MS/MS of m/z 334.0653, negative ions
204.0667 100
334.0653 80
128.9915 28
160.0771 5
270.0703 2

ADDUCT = [M-H]-
CANDIDATE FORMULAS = C17H15ClFNO3 (+0.4 ppm), C11H13N9S2 (-2.9 ppm), C9H22ClN3O4S2 (-4.3 ppm), C10H9F4N7O2 (-8.4 ppm); 91 CHNOPSFCl formulas within 10 ppm
FORMULA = C17H15ClFNO3
FRAGMENTS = 204.0667 C11H10NO3-, 160.0771 C10H10NO-, 128.9915 C6H3ClF-
SMILES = C(C)(Cc1ccc(NC(=O)c2ccc(Cl)cc2F)cc1)C(=O)O
INSTRUMENT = Bruker timsTOF Pro 2
COLLISION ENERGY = 20 eV
CCS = 182.9
